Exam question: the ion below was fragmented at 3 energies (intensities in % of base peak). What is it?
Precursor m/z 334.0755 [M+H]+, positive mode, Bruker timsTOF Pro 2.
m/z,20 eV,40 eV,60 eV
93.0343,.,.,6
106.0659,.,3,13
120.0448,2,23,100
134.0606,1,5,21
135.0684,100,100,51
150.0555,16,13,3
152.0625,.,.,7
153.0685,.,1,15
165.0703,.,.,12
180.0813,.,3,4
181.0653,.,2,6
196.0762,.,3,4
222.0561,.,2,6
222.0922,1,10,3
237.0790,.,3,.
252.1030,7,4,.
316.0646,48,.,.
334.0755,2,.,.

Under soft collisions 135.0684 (C8H9NO+) leads; under hard collisions 120.0448 (C7H6NO+) leads.
Write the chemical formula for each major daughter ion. 316.0646 C16H14NO4S+, 135.0684 C8H9NO+, 134.0606 C8H8NO+, 120.0448 C7H6NO+, 106.0659 C7H8N+
Neutral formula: C16H15NO5S
Structure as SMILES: Cc1ccc(S(=O)(=O)N2CCOc3ccccc32)c(C(=O)O)c1
